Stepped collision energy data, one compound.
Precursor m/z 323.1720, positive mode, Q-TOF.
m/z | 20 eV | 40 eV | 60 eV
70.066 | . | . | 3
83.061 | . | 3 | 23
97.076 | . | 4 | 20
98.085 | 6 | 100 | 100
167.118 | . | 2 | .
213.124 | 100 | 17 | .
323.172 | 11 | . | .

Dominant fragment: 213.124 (C10H17N2O3+) at low energy, 98.085 (C5H10N2+) at high energy.
What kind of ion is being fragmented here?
[M+H]+
Provide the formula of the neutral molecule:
C15H22N4O4
Elucidated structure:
O=C(O)C1(N2CCN(Cc3nc(C4CC4)no3)CC2)CCOC1
